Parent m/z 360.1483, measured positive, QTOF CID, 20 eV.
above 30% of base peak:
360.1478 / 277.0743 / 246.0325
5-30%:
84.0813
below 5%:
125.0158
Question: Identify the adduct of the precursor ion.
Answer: [M+H]+
Question: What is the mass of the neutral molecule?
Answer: 359.1401
Question: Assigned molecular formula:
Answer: C19H22ClN3O2
Question: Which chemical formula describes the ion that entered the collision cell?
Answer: C19H23ClN3O2+
Question: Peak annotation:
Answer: 277.0743 C14H14ClN2O2+; 246.0325 C13H9ClNO2+; 125.0158 C7H6Cl+; 84.0813 C5H10N+
Question: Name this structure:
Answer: 1-[(2-chlorophenyl)methyl]-N-methyl-6-oxo-N-(piperidin-4-yl)-1,6-dihydropyridine-3-carboxamide
Question: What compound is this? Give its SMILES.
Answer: CN(C(=O)c1ccc(=O)n(Cc2ccccc2Cl)c1)C1CCNCC1
